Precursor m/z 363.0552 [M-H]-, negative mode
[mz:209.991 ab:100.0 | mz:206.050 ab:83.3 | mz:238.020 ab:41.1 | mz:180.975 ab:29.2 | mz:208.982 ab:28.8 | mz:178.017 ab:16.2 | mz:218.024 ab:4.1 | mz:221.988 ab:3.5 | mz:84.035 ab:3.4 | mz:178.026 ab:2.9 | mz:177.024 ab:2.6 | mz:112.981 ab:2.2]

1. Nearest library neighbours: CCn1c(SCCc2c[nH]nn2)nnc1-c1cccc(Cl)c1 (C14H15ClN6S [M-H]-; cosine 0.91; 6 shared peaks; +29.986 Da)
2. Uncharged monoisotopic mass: 364.0622
3. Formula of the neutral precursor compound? C13H13ClN8OS
4. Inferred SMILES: CCn1c(SCC(=O)Nc2nnn[nH]2)nnc1-c1cccc(Cl)c1
5. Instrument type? Bruker timsTOF Pro 2
6. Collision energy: 60 eV
7. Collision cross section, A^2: 178.6
